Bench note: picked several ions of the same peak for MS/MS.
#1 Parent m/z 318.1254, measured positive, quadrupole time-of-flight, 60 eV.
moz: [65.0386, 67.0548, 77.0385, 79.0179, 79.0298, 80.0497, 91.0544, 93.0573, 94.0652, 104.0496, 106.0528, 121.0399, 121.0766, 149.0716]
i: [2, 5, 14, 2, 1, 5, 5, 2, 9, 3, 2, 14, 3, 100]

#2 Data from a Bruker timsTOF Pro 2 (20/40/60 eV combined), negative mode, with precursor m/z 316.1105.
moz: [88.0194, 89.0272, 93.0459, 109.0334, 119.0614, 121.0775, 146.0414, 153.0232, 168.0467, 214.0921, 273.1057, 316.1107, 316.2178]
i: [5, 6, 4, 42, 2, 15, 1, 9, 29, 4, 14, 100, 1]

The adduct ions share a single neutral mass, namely 317.1181 from 318.1254 as [M+H]+; 317.1178 from 316.1105 as [M-H]-.
Q: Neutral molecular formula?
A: C16H16FN3O3
Q: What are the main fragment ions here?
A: from the [M+H]+ precursor, 121.0399 C6H5N2O+; 91.0544 C7H7+; 77.0385 C6H5+
Q: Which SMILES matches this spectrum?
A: COC(=O)c1ccc(NC(=O)c2[nH]nc3c2CCCC3)cc1F
